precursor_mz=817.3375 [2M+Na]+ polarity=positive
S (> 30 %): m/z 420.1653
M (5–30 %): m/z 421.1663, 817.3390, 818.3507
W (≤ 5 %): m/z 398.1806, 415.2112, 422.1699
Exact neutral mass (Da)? 397.1750
Q: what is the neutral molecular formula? C20H23N5O4
Instrument: Bruker timsTOF Pro 2
Which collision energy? 20 eV
CCS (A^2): 278.8
